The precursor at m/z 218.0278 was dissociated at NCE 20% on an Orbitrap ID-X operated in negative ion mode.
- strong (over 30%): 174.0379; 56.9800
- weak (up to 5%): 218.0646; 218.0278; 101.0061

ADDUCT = [M-H]-
FORMULA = C11H9NO2S
FRAGMENTS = 174.0379 C10H8NS-
NAME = 2-benzyl-1,3-thiazole-5-carboxylic acid
SMILES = c1cccc(Cc2ncc(C(=O)O)s2)c1
